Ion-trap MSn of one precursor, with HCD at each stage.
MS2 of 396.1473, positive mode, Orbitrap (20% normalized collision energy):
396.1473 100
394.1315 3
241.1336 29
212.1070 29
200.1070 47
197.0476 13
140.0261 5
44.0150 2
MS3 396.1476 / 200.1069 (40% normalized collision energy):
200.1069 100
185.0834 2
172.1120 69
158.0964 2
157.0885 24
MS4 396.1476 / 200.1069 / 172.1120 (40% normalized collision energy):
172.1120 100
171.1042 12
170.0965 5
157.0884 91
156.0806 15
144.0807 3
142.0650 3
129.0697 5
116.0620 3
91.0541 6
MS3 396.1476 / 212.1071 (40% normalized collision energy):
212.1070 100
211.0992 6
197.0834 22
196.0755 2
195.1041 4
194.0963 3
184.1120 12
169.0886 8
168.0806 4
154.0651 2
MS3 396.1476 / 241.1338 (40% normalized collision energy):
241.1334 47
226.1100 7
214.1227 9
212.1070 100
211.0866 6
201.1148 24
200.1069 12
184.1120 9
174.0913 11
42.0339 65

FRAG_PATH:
C22H23ClN3O2+, minus C9H9ClN2O gives C13H14NO+, minus CO gives C12H14N+
C22H23ClN3O2+, minus C8H9ClN2O gives C14H14NO+
C22H23ClN3O2+, minus C7H6ClNO gives C15H17N2O+
PRECURSOR_TYPE: [M+H]+. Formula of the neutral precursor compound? C22H22ClN3O2. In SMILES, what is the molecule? Cc1ccc2c(c1)c(=O)c1c(n2C)CCN(CC(=O)Nc2ccccc2Cl)C1. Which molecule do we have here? N-(2-CHLOROPHENYL)-2-{5,8-DIMETHYL-10-OXO-1H,2H,3H,4H,5H,10H-BENZO[B]1,6-NAPHTHYRIDIN-2-YL}ACETAMIDE.
